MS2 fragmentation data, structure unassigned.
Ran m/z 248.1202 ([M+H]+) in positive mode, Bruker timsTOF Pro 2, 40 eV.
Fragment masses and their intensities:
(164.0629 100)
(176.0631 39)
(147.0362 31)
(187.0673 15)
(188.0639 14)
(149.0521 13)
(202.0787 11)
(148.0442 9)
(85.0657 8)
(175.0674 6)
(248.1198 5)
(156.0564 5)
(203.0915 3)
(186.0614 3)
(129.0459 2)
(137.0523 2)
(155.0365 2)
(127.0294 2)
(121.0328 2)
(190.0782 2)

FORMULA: C13H14FN3O
SMILES: Fc1cccc2c(NCC3CCCO3)ncnc12
NAME: 8-fluoro-N-{[(2S)-oxolan-2-yl]methyl}quinazolin-4-amine
